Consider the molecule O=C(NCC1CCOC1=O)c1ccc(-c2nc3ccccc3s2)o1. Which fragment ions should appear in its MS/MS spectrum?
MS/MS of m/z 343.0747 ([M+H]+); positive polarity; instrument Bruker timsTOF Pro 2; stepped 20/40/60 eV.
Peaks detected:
99.0441(6)
109.0451(6)
128.0499(5)
145.0114(9)
145.0404(4)
146.0092(3)
157.0465(5)
172.0224(100)
174.0266(10)
200.0171(5)
202.0326(6)
228.0121(83)
230.0098(5)
245.0387(24)
325.0650(3)
343.0752(56)
